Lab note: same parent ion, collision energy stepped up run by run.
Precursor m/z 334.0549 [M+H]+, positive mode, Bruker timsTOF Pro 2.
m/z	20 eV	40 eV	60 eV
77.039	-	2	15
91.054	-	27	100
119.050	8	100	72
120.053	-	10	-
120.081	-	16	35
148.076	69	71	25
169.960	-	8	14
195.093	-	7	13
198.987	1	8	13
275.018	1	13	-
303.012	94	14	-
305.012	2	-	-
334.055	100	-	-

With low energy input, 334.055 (C15H17BrN3O+) is the prominent product ion; with high energy input, 91.054 (C7H7+) is.
Question: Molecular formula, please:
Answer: C15H16BrN3O
Question: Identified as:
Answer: 3-{[(3-bromo-5-methylpyridin-2-yl)amino]methyl}-N-methylbenzamide
Question: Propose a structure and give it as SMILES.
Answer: c1ccc(C(=O)NC)cc1CNc1ncc(C)cc1Br
